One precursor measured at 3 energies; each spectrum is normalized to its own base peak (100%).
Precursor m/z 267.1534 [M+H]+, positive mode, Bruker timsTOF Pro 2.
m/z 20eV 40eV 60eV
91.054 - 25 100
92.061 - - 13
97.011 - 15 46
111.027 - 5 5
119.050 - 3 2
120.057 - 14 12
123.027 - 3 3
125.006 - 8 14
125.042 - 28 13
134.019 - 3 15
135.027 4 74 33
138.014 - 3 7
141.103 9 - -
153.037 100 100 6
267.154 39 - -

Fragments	153.037 C8H9OS+, 135.027 C8H7S+, 134.019 C8H6S+, 125.042 C7H9S+
Formula	C14H22N2OS
Smiles	CNCC1CCN(C(=O)c2sccc2C(C)C)C1
